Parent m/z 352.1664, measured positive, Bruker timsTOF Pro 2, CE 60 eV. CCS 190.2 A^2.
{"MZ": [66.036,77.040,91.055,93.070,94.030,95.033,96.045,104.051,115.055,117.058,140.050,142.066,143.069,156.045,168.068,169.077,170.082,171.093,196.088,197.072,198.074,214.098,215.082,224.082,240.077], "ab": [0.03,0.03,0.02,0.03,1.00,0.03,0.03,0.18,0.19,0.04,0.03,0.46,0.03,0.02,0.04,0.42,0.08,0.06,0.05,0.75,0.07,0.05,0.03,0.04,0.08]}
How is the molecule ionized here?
[M+H]+
Which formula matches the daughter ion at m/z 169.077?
C11H9N2+
Interpret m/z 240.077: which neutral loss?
C7H12O
Diagnostic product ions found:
77.040 = phenyl
Formula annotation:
C20H21N3O3
Please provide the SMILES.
Cc1nc(-c2ccccc2)ncc1C(=O)NC1C2CCC(C2)C1C(=O)O
